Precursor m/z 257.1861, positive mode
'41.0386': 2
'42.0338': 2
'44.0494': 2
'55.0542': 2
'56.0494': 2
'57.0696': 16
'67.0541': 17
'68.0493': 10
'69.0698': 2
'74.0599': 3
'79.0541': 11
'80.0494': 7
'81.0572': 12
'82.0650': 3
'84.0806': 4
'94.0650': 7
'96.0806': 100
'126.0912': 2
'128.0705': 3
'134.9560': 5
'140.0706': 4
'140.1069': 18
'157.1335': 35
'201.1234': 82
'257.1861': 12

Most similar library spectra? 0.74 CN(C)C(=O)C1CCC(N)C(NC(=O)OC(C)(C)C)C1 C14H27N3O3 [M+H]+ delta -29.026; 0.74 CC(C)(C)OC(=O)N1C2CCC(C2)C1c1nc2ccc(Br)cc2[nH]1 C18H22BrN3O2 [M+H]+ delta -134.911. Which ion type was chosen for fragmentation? [M+H]+. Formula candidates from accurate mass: C13H24N2O3 (+0.5 ppm). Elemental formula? C13H24N2O3. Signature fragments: 57.0696 = butyl cation. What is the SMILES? CC(C)(C)OC(=O)N1CCC2(CC1)CNCCO2. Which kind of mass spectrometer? Orbitrap ID-X, MSn scans merged into one pseudo-MS2. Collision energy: merged NCE 15/20/40/60.
